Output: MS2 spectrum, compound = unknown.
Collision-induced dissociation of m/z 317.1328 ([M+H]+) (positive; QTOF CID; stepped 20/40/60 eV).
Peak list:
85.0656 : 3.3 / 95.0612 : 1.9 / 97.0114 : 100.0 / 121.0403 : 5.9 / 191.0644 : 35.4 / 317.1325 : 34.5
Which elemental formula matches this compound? C17H20N2O2S. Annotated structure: O=C(CC1CCCCO1)N(Cc1ccsc1)c1cccnc1.
